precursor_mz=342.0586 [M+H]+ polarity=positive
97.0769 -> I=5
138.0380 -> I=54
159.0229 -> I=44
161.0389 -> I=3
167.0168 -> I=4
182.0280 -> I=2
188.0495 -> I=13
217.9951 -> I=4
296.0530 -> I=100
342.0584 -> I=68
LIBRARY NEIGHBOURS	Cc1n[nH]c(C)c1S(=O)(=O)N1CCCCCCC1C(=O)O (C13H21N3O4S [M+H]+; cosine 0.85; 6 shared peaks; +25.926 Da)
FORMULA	C13H15N3O4S2
SMILES	Cc1c(S(=O)(=O)N2CCc3sccc3C2C(=O)O)cnn1C
INSTRUMENT	Bruker timsTOF Pro 2
COLLISION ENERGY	20 eV
CCS	175.4
